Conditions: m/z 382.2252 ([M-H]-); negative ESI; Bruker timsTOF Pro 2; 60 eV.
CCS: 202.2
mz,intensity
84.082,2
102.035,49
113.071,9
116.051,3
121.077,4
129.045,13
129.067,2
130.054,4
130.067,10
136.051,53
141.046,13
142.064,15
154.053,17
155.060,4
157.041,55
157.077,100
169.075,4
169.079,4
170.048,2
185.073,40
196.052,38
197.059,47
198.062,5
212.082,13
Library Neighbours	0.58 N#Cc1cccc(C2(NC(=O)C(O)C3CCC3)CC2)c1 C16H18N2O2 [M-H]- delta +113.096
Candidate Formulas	C21H29N5O2 (+0.9 ppm), C13H34ClN9S (-5.6 ppm), C14H34FN7S2 (+6.2 ppm), C16H35FN3O4P (-6.4 ppm), C18H30F5N3 (-9.2 ppm); 34 CHNOPSFCl formulas within 10 ppm
Formula	C21H29N5O2
Precursor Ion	C21H28N5O2-
Groups	tertiary amine, urea, benzene ring, piperazine, pyrazole
Smiles	CCc1c(NC(=O)N2CCN(CC)C3(CCOC3)C2)cnn1-c1ccccc1
